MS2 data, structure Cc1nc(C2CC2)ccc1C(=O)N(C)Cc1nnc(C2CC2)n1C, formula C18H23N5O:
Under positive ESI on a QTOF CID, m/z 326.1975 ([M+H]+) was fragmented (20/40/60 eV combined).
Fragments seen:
strong (>30%): 117.0577 132.0812 160.0761 326.1981
medium (5-30%): 105.0702 115.0548 130.0655 131.0729 136.0877
weak (<5%): 77.0391 90.0469 91.0541 103.0546 104.0507 124.0875
